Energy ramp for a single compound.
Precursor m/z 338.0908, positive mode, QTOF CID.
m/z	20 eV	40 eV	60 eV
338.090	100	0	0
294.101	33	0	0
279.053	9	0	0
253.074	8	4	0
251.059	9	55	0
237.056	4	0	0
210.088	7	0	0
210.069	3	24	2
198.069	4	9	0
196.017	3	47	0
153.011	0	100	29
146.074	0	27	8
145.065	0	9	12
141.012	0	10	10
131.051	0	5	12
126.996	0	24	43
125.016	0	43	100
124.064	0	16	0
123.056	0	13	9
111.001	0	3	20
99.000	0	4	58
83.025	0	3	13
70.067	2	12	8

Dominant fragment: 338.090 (C15H17ClN3O4+) at low energy, 125.016 (C7H6Cl+) at high energy.
{"adduct": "[M+H]+", "fragments": "294.101 C14H17ClN3O2+, 210.069 C11H13ClNO+, 196.017 C9H7ClNO2+, 153.011 C8H6ClO+, 145.065 C10H9O+, 141.012 C7H6ClO+, 131.051 C9H7O+, 126.996 C6H4ClO+", "formula": "C15H16ClN3O4", "smiles": "n1c(C)oc(=O)n1CC(=O)N1CCC(Oc2ccc(Cl)cc2)C1", "name": "3-{2-[3-(4-chlorophenoxy)pyrrolidin-1-yl]-2-oxoethyl}-5-methyl-2,3-dihydro-1,3,4-oxadiazol-2-one"}
